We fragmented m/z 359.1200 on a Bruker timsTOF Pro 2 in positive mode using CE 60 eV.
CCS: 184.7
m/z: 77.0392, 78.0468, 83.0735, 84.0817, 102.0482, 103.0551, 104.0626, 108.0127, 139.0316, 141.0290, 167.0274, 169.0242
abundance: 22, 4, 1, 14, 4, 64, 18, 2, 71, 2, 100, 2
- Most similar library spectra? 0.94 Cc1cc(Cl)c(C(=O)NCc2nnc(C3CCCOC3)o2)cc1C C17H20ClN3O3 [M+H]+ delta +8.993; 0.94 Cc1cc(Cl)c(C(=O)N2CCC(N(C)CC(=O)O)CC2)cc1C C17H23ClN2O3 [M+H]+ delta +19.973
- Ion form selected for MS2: [M+H]+
- Candidate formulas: C13H18N4O8 (+0.7 ppm), C14H28ClO4PS (-2.0 ppm), C16H23ClN2O3S (+2.6 ppm), C12H22ClF2N4O2P (-2.7 ppm), C12H21F3N4OS2 (+5.1 ppm); 102 CHNOPSFCl formulas within 10 ppm
- What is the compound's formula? C16H23ClN2O3S
- Class-specific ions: 84.0817 = tetrahydropyridinium (piperidine type); 77.0392 = phenyl
- What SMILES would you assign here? Cc1cc(Cl)c(C(=O)N(C)C2CCN(S(C)(=O)=O)CC2)cc1C
